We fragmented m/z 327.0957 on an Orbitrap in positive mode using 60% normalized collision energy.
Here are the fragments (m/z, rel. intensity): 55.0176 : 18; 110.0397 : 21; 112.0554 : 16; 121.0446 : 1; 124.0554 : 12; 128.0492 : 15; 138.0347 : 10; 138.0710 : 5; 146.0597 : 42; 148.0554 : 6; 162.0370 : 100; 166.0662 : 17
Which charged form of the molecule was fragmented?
[M+H]+
What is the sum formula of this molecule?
C18H15FN2OS
Chemical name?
N-(4-fluorophenyl)-3-(2-quinolinylsulfanyl)propanamide
Top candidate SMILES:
O=C(CCSc1ccc2ccccc2n1)Nc1ccc(F)cc1
